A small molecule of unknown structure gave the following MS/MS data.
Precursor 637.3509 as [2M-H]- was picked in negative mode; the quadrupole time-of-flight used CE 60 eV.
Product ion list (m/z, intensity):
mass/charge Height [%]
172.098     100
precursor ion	C36H49N2O8-
fragments	172.098 C8H14NO3-
formula	C18H25NO4
rdbe	7
smiles	Cc1ccc(C)c(CC(=O)N(CCC(=O)O)C2CCOCC2)c1
